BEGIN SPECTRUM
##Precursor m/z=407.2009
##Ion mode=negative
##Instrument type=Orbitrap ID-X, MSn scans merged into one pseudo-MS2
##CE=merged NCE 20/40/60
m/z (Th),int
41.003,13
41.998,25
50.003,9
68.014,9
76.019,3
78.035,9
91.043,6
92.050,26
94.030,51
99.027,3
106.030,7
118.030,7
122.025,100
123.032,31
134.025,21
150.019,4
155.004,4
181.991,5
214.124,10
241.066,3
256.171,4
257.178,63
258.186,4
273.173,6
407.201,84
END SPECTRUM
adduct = [M-H]-
candidate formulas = C21H32N2O4S (-0.3 ppm), C21H29F5O2 (-1.5 ppm), C18H33FN2O5S (-3.0 ppm); 49 CHNOPSFCl formulas within 5 ppm
formula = C21H32N2O4S
fragments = 257.178 C17H23NO-; 92.050 C6H6N-; 41.998 CNO-
diagnostic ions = 41.998 = cyanate
smiles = CCCCC1CCC(C(=O)Nc2ccc(S(=O)(=O)N3CCOCC3)cc2)CC1
